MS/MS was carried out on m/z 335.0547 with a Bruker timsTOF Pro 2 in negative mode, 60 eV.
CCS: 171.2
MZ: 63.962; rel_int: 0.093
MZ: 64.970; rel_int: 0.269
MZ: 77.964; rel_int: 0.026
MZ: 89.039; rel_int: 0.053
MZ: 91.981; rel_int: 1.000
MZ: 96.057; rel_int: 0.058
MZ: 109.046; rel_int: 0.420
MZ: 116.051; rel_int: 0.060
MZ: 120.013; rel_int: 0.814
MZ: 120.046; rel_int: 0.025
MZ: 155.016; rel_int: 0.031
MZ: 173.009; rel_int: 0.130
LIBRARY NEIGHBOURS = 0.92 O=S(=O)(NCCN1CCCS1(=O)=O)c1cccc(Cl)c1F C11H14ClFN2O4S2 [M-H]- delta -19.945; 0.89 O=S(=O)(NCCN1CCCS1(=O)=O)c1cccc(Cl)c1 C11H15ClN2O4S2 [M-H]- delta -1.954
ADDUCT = [M-H]-
FORMULA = C12H17FN2O4S2
FRAGMENTS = 173.009 C7H6FO2S-; 120.013 C3H6NO2S-; 109.046 C7H6F-; 91.981 CH2NO2S-; 64.970 HO2S-
RDBE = 5
SMILES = Cc1cccc(F)c1S(=O)(=O)NCCN1CCCS1(=O)=O
